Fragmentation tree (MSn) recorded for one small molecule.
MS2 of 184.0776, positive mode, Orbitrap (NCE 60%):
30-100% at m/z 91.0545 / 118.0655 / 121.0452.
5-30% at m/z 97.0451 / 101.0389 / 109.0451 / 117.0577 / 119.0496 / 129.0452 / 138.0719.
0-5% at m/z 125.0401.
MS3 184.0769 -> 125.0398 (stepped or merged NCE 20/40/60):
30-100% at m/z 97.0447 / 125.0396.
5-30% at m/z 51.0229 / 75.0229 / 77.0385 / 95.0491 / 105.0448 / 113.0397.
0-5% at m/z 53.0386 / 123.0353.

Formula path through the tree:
C9H11FNO2+ -(C2H5NO)-> C7H6FO+
Adduct	[M+H]+
Formula	C9H10FNO2
Name	p-FLUOROPHENYLALANINE
Smiles	NC(Cc1ccc(F)cc1)C(=O)O
